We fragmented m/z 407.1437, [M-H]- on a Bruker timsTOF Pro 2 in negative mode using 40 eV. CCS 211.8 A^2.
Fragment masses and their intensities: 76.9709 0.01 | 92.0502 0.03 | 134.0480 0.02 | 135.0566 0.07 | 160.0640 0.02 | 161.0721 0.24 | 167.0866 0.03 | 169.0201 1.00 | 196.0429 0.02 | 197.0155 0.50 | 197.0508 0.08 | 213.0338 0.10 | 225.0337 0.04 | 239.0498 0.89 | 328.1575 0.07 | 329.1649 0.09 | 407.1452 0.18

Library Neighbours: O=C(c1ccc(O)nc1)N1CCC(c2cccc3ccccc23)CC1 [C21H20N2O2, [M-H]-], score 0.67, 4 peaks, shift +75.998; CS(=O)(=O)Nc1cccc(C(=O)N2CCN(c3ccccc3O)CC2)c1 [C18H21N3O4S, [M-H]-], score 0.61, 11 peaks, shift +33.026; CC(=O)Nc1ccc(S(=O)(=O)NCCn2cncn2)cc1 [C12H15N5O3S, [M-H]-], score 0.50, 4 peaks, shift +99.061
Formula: C23H24N2O3S
Fragments: 329.1649 C22H21N2O-, 239.0498 C10H11N2O3S-, 213.0338 C8H9N2O3S-, 169.0201 C7H7NO2S-, 161.0721 C9H9N2O-
Smiles: CC(NC(=O)c1ccc(NS(C)(=O)=O)cc1)C(c1ccccc1)c1ccccc1
